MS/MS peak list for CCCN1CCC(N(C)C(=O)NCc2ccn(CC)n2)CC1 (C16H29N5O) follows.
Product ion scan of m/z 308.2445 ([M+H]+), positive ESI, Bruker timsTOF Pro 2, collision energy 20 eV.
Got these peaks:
strong (>30%): 126.1281 157.1707
medium (5-30%): 308.2451
weak (<5%): 109.0765 152.0823 183.1496
